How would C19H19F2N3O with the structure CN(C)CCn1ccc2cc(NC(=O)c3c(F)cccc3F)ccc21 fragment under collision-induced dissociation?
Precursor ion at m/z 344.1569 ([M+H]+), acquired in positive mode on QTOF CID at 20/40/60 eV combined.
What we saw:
High [30-100%]:
344.158
Mid [5-30%]:
141.015 / 72.082 / 299.100 / 273.084 / 287.100 / 301.116
Low [0-5%]:
113.021 / 160.077
CCS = 180.7
